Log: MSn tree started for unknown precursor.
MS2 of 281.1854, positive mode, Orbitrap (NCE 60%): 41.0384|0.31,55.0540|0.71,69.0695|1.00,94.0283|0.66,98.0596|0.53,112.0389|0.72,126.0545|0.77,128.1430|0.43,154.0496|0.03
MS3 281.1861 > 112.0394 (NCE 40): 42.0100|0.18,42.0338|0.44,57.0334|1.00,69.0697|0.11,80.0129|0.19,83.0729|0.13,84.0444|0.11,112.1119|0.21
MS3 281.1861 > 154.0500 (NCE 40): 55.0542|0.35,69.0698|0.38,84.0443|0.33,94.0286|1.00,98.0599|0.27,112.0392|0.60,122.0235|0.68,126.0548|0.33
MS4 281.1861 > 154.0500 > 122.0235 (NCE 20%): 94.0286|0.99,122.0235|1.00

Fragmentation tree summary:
C15H25N2O3+ -(C10H19NO)-> C5H6NO2+
C15H25N2O3+ -(C8H17N)-> C7H8NO3+ -(CH4O)-> C6H4NO2+
Adduct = [M+H]+
Formula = C15H24N2O3
Smiles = CCC1CCCN(C(=O)CCc2cc(OC)no2)CC1
